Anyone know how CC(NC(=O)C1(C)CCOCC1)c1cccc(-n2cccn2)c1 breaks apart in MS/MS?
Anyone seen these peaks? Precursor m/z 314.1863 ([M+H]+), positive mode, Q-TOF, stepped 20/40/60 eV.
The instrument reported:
mass/charge: 77.039 81.070 99.081 103.055 115.055 117.070 127.055 128.056 129.058 130.066 143.072 144.081 154.066 155.062 156.069 171.093 314.187
intensity: 5 3 10 7 3 5 4 2 3 7 5 11 3 2 8 100 12
ann: [C6H5+] [C6H9+] [C6H11O+] [C8H7+] - - - - [C9H7N+] [C9H8N+] [C10H9N+] [C10H10N+] [C11H8N+] [C10H7N2+] [C10H8N2+] [C11H11N2+] [C18H24N3O2+]
